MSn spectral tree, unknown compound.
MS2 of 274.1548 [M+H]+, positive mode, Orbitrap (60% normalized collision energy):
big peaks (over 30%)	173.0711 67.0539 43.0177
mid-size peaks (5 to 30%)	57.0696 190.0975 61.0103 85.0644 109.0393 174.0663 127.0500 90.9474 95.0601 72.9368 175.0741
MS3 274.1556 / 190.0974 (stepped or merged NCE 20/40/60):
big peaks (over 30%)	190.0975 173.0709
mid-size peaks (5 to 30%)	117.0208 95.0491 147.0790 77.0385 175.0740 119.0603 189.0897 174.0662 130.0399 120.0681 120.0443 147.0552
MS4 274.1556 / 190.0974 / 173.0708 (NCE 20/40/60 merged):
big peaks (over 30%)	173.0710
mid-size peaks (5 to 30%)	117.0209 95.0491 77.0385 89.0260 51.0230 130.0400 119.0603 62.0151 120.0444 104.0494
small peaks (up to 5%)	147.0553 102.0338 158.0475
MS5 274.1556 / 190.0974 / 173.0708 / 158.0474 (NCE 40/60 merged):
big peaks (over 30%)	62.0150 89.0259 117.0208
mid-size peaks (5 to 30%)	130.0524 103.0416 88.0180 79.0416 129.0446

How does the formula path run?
C15H20N3O2+, minus C5H8O gives C10H12N3O+, minus H3N gives C10H9N2O+, minus CH3 gives C9H6N2O+
Question: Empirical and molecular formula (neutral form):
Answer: C15H19N3O2
Question: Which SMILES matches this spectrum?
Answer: COc1ccc2nc(NCC3CCCO3)c(C)nc2c1
